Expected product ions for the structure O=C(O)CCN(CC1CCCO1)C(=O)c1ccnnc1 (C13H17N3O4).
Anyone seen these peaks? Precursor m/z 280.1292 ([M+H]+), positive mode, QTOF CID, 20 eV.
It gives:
112.076:7 172.097:32 182.081:11 196.072:14 200.092:8 208.107:10 220.108:47 280.129:100
